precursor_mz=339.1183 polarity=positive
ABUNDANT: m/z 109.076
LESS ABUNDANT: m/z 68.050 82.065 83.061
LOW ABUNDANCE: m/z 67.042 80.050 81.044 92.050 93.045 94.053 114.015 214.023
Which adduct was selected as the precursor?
[M+H]+
Monoisotopic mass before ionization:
338.1103
Give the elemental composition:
C14H13F3N6O
Which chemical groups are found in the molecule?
amide; pyrazole; pyrimidine; trifluoromethyl
Which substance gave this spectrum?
N-[1-(1-methyl-1H-pyrazol-3-yl)ethyl]-7-(trifluoromethyl)pyrazolo[1,5-a]pyrimidine-2-carboxamide
Resolved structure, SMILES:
FC(F)(F)c1ccnc2cc(C(=O)NC(C)c3ccn(C)n3)nn12
Instrument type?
Bruker timsTOF Pro 2
Collision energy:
60 eV
Collision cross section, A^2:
173.9
